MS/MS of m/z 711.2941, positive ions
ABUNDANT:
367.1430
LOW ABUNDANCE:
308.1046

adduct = [2M+Na]+
formula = C19H21FN2O3
precursor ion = C38H42F2N4NaO6+
fragments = 367.1430 C19H21FN2NaO3+
instrument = Bruker timsTOF Pro 2
collision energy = 60 eV
ccs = 267.6
